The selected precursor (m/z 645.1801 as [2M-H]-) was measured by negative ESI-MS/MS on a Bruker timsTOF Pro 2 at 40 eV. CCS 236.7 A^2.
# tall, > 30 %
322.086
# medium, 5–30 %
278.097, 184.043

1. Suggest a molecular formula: C14H17N3O4S
2. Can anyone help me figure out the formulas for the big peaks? 278.097 C13H16N3O2S-; 184.043 C8H10NO2S-
3. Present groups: carboxylic acid; sulfonamide; benzene ring; pyrazole
4. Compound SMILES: c1(S(=O)(=O)NCc2cnn(C)c2)cc(C(=O)O)ccc1CC
5. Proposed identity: 4-ethyl-3-{[(1-methyl-1H-pyrazol-4-yl)methyl]sulfamoyl}benzoic acid
